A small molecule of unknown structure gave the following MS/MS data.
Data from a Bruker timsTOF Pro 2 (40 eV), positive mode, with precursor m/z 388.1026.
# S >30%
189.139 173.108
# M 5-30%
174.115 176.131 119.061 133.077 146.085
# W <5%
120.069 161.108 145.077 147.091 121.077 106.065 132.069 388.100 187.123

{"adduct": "[M+H]+", "formula": "C19H22BrN3O", "smiles": "O=C(CNc1ccccc1N1CCCCC1)Nc1ccccc1Br"}
